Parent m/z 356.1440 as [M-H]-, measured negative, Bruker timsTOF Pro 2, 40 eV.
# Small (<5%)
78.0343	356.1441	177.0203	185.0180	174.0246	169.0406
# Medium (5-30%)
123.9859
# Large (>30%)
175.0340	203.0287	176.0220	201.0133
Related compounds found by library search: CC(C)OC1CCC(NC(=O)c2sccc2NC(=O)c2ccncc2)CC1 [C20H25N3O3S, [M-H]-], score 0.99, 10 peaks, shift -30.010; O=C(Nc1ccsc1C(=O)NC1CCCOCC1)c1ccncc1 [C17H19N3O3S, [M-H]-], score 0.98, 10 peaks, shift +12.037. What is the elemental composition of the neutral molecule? C19H23N3O2S. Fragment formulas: 203.0287 C10H7N2OS-; 201.0133 C10H5N2OS-; 175.0340 C9H7N2S-; 123.9859 C5H2NOS-; 78.0343 C5H4N-. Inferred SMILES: s1ccc(NC(=O)c2ccncc2)c1C(=O)NC1CCC(C)(C)CC1.
